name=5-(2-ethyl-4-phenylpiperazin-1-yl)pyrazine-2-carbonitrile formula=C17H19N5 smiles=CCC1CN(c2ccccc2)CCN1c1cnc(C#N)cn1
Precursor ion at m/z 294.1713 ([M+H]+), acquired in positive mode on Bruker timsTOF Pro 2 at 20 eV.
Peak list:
{"Mz": [106.066, 120.081, 147.067, 148.113, 174.128, 175.098, 201.114, 252.125, 294.172],
 "ab": [55, 90, 877, 200, 33, 76, 71, 43, 1000],
 "label": ["C7H8N+", "C8H10N+", "C7H7N4+", "C10H14N+", "C12H16N+", "C9H11N4+", "C11H13N4+", "C14H14N5+", "C17H20N5+"]}
